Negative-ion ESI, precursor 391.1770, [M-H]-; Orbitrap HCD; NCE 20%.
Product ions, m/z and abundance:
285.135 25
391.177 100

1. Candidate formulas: C22H24N4O3 (-1.4 ppm), C17H27F3N4OS (-3.8 ppm), C16H30Cl2N6O (-3.9 ppm), C19H25FN4O4 (-4.4 ppm), C15H29N4O6P (+4.6 ppm); 46 CHNOPSFCl formulas within 5 ppm
2. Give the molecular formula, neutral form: C22H24N4O3
3. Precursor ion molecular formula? C22H23N4O3-
4. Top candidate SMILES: COc1ccccc1CNC(=O)C1CCCN(C(=O)c2ccc3[nH]ncc3c2)C1
